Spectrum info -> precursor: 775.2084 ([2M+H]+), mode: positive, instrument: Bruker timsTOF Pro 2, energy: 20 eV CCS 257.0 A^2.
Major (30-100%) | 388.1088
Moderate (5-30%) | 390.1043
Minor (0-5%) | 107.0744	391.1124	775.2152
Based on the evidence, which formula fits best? C17H17N5O4S. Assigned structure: c1cc(NS(=O)(=O)c2ccc(C(=O)NCc3n[nH]c(=O)[nH]3)cc2)ccc1C.
